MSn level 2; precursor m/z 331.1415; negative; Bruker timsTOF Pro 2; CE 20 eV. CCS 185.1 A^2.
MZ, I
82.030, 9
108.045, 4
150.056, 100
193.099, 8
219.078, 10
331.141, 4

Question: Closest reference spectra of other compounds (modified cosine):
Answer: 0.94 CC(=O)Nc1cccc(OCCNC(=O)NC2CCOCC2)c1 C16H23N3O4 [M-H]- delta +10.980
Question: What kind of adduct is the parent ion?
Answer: [M-H]-
Question: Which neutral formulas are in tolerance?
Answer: C16H20N4O4 (+1.0 ppm), C15H25ClN2O4 (-4.5 ppm), C15H23F2N2O2P (+6.8 ppm), C12H16N10O2 (+9.1 ppm); 50 CHNOPSFCl formulas within 10 ppm
Question: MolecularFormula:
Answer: C16H20N4O4
Question: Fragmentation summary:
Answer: 219.078 C11H11N2O3-, 193.099 C10H13N2O2-, 150.056 C8H8NO2-, 108.045 C6H6NO-, 82.030 C4H4NO-
Question: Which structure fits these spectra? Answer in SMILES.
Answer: CC(=O)Nc1cccc(OCCNC(=O)NCc2cc(C)on2)c1
